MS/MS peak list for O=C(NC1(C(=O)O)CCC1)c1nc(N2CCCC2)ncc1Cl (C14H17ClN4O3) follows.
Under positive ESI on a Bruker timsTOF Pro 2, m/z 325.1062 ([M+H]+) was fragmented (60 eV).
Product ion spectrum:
Strong [above 30% of base peak]: 140.002 / 182.049
Medium [5-30%]: 85.980 / 112.991 / 128.002 / 153.022
Weak [below 5%]: 87.996 / 100.991 / 142.017 / 147.080 / 154.019
Ion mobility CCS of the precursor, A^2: 175.4
